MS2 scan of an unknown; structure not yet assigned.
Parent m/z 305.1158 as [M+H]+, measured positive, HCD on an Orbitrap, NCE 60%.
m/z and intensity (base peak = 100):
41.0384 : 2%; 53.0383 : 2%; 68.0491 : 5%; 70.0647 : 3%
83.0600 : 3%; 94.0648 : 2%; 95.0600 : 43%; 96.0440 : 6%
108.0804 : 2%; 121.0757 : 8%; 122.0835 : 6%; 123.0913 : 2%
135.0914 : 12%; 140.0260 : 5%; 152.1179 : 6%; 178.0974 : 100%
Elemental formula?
C15H17ClN4O
Structure, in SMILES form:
C(=O)(Nc1ccccc1Cl)N1CC(Cn2cc(C)cn2)C1
